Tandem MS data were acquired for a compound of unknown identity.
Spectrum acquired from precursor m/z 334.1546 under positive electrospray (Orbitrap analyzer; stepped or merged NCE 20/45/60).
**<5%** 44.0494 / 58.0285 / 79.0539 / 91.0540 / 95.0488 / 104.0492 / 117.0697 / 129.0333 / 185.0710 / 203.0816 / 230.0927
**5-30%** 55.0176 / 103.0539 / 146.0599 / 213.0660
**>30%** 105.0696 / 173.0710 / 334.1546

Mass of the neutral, [M+H]+ basis: 334.1546 - 1.0073 = 333.1473 Da
23 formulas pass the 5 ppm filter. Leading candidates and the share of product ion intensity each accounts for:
C20H19N3O2 -1.2 ppm, 100%
C15H20ClN7 +1.4 ppm, 92%
C13H16FN9O +3.4 ppm, 92%
C17H20FN3O3 -4.6 ppm, 100%
Parsimony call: C20H19N3O2 (-1.2 ppm, RDBE 13) beats C17H20FN3O3, which covers the fragments equally but needs more heteroatom kinds.
Fragment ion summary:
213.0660 C12H9N2O2+, loss of C8H11N
173.0710 C10H9N2O+, loss of C10H11NO
146.0599 C9H8NO+, loss of C11H12N2O
105.0696 C8H9+, loss of C12H11N3O2
103.0539 C8H7+, loss of C12H13N3O2
79.0539 C6H7+, loss of C14H13N3O2
55.0176 C3H3O+, loss of C17H17N3O
Observed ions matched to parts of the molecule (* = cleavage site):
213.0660 *C(=O)Cn1cnc(-c2ccccc2)cc1=O
173.0710 *n1cnc(-c2ccccc2)cc1=O
146.0599 *C(=O)NC(C)c1ccccc1
105.0696 *C(C)c1ccccc1
Formula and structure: C20H19N3O2; O=C(Cn1cnc(-c2ccccc2)cc1=O)NC(C)c1ccccc1
Other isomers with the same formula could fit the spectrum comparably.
